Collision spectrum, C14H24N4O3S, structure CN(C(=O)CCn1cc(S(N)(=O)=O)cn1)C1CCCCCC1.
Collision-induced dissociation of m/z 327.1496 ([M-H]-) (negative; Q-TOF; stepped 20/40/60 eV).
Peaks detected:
strong (>30%): 327.150 [C14H23N4O3S-] 146.003 [C3H4N3O2S-] 77.967 [NO2S-]
medium (5-30%): 200.014 118.992
weak (<5%): 67.031 [C3H3N2-]
Ion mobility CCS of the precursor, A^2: 176.1
